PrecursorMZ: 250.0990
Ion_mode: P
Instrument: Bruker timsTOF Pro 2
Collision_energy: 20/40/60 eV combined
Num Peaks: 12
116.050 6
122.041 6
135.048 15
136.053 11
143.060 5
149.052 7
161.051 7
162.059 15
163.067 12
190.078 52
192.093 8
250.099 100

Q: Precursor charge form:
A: [M+H]+
Q: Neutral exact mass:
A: 249.0914
Q: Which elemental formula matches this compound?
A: C12H12FN3O2
Q: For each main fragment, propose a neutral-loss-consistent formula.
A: 190.078 C10H9FN3+, 162.059 C9H7FN2+, 135.048 C8H6FN+
Q: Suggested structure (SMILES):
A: COCC(=O)Nc1ccc(-n2cccn2)c(F)c1
Q: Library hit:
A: N-[3-fluoro-4-(1H-pyrazol-1-yl)phenyl]-2-methoxyacetamide
